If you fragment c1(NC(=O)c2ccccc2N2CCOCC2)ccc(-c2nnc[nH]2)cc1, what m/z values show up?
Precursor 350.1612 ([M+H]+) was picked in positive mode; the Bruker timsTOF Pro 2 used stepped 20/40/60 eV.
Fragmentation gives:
# MINOR (below 5%)
77.0401 [C6H5+]; 116.0541; 128.0517 [C9H6N+]; 132.0454 [C8H6NO+]; 172.0765 [C11H10NO+]
# MODERATE (5-30%)
91.0553; 105.0346 [C7H5O+]; 115.0553 [C9H7+]; 117.0624; 132.0819 [C9H10N+]; 143.0737 [C10H9N+]; 146.0612 [C9H8NO+]; 160.0765 [C10H10NO+]; 350.1618 [C19H20N5O2+]
# MAJOR (above 30% of base peak)
144.0818 [C10H10N+]; 190.0870 [C11H12NO2+]
CCS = 190.3
